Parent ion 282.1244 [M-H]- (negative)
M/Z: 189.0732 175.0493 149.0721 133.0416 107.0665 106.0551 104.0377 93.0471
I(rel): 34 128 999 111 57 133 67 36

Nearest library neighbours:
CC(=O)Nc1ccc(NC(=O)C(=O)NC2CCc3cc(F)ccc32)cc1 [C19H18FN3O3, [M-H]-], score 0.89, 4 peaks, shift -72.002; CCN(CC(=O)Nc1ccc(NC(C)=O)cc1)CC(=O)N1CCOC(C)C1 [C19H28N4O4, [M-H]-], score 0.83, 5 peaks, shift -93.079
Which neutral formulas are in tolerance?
C16H17N3O2 (-1.4 ppm), C11H18ClN7 (+1.6 ppm), C11H20F3N3S (-4.7 ppm), C12H13N9 (+8.1 ppm); 21 CHNOPSFCl formulas within 10 ppm
Elemental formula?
C16H17N3O2
Deduced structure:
CC(=O)Nc1ccc(NC(=O)CCc2cccnc2)cc1
Identify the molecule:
N-(4-acetamidophenyl)-3-(pyridin-3-yl)propanamide
Instrument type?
Bruker timsTOF Pro 2
Energy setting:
40 eV
CCS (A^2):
174.4
